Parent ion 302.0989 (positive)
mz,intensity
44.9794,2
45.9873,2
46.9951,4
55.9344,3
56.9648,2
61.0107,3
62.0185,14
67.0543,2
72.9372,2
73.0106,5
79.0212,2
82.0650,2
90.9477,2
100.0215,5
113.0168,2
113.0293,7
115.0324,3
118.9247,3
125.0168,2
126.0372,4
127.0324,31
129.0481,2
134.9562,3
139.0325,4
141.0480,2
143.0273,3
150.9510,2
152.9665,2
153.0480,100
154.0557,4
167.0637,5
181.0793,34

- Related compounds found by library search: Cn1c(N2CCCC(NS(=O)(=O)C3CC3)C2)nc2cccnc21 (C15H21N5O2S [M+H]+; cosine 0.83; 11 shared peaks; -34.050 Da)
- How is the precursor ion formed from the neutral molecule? [M+H]+
- Which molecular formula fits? C12H19N3O2S2
- Assign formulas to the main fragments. 181.0793 C9H13N2S+; 167.0637 C8H11N2S+; 153.0480 C7H9N2S+; 127.0324 C5H7N2S+; 126.0372 C6H8NS+; 113.0293 C5H7NS+; 100.0215 C4H6NS+; 62.0185 C2H6S+
- Name: N-[1-(5-methyl-1,3-thiazol-2-yl)piperidin-3-yl]cyclopropanesulfonamide
- Proposed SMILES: Cc1cnc(N2CCCC(NS(=O)(=O)C3CC3)C2)s1
- Instrument: Orbitrap ID-X
- Energy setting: NCE 60
